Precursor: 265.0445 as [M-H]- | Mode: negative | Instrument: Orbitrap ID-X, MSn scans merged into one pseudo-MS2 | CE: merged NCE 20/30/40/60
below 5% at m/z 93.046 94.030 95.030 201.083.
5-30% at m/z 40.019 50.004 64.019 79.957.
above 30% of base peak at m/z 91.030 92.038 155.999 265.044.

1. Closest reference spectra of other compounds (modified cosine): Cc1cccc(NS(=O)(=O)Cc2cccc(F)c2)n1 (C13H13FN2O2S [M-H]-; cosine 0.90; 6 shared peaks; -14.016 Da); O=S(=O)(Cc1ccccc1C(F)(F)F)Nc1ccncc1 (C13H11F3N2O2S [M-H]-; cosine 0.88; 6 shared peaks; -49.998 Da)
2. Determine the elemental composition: C12H11FN2O2S
3. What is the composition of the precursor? C12H10FN2O2S-
4. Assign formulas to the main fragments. 155.999 C5H4N2O2S-, 95.030 C6H4F-, 92.038 C5H4N2-, 91.030 C5H3N2-
5. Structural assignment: O=S(=O)(Cc1ccc(F)cc1)Nc1cccnc1
